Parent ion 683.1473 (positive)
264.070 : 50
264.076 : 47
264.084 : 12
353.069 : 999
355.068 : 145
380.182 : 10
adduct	[2M+Na]+
formula	C15H14N4O3S
instrument	Bruker timsTOF Pro 2
collision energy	40 eV
ccs	251.2
